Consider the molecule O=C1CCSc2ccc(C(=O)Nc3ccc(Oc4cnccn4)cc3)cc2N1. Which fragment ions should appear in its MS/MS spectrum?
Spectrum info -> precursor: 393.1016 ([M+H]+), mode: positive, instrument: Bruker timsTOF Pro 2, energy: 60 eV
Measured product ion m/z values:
93.0576 22; 97.0107 15; 117.0574 26; 122.0063 45; 123.0143 15; 124.0221 95; 131.0608 42; 136.0216 45; 150.0011 15; 150.0379 34; 151.0220 52; 152.0172 95; 158.0712 26; 164.0163 17; 178.0328 45; 206.0278 100
Ion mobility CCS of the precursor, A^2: 185.1
